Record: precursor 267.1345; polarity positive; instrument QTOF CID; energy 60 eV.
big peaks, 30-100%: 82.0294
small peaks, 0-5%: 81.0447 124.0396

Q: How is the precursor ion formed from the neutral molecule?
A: [M+H]+
Q: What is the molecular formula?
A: C13H18N2O4
Q: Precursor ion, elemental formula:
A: C13H19N2O4+
Q: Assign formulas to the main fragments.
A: 82.0294 C4H4NO+
Q: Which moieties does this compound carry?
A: carboxylic acid, amide
Q: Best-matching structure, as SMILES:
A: Cc1noc(C)c1C(=O)N(CCC(=O)O)CC1CC1
Q: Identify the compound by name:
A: 3-[N-(cyclopropylmethyl)-1-(3,5-dimethyl-1,2-oxazol-4-yl)formamido]propanoic acid
